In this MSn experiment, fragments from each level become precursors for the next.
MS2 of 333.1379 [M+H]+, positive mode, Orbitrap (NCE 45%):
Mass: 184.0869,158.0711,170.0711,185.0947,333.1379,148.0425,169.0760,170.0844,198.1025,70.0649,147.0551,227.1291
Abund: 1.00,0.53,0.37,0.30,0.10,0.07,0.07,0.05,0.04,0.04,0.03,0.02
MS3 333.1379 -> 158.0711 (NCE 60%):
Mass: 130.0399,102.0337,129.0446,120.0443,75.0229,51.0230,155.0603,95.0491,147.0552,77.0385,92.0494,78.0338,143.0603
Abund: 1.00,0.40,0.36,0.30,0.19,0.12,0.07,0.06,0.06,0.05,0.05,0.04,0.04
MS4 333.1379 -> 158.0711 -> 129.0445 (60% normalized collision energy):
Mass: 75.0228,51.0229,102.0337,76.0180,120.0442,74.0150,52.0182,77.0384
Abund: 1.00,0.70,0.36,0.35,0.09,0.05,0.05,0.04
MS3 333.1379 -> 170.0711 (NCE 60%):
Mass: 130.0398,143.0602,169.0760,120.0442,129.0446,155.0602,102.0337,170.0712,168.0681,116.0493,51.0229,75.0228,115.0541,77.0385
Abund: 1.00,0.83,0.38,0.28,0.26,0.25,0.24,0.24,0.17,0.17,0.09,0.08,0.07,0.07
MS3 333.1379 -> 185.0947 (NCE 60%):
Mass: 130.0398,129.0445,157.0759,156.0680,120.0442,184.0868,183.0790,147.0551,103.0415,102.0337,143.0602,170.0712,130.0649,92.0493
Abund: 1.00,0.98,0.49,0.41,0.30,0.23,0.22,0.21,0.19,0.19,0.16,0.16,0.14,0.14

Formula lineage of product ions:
C16H21N4O2S+ -(C7H13NO2S)-> C9H8N3+ -(CH3N)-> C8H5N2+
C16H21N4O2S+ -(C6H13NO2S)-> C10H8N3+
C16H21N4O2S+ -(C5H10NO2S)-> C11H11N3+
{"formula": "C16H20N4O2S", "smiles": "CN(CC1CN(c2cnc3ccccc3n2)C1)S(=O)(=O)C1CC1"}
